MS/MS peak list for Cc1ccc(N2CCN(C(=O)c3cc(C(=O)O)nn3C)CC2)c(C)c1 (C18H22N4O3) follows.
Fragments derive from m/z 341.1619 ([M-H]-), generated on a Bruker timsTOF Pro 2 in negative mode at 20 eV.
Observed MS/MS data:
297.1730 100 (C17H21N4O-),
341.1632 30 (C18H21N4O3-),
150.0677 16 (C7H8N3O-),
107.0620 13,
189.1037 12 (C11H13N2O-),
185.1087 10 (C12H13N2-),
81.0462 8 (C4H5N2-),
164.0833 7 (C8H10N3O-),
228.1152 6,
269.1772 4 (C16H21N4-)
Ion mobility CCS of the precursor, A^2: 203.8
